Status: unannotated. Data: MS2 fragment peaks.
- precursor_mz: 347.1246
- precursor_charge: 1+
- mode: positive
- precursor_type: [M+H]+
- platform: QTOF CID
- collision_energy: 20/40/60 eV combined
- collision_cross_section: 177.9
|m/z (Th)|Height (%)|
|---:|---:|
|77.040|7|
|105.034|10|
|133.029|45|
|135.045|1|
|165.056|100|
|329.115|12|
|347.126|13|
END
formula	C17H18N2O6
smiles	COc1ccc(CNC(=O)c2ncoc2C2CCCO2)cc1C(=O)O
